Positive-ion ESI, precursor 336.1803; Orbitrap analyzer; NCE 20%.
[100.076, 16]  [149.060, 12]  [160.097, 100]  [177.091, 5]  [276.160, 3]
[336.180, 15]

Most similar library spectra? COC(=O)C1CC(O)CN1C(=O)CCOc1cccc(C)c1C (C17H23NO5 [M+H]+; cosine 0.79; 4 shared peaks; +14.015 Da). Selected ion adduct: [M+H]+. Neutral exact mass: 335.1733. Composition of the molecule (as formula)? C18H25NO5. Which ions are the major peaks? 160.097 C7H14NO3+, 149.060 C9H9O2+, 100.076 C5H10NO+. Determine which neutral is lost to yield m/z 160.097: C11H12O2. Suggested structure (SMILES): CCOc1ccccc1CCC(=O)N1CC(OC)CC1C(=O)OC.
